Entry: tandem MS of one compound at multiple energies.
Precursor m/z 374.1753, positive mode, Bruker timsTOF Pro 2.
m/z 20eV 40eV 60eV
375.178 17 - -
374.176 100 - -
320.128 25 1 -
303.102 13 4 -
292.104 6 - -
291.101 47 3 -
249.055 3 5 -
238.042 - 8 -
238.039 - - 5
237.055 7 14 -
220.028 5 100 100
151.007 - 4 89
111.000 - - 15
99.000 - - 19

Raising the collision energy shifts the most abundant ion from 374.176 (C19H25ClN5O+) to 220.028 (C10H7ClN3O+).
Question: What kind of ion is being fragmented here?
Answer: [M+H]+
Question: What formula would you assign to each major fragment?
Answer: 320.128 C15H19ClN5O+, 303.102 C15H16ClN4O+, 291.101 C14H16ClN4O+, 237.055 C10H10ClN4O+, 220.028 C10H7ClN3O+, 111.000 C6H4Cl+
Question: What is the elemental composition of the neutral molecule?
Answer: C19H24ClN5O
Question: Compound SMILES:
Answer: Cc1nc(C(=O)N2CCC(NCC3CC3)CC2)nn1-c1ccc(Cl)cc1
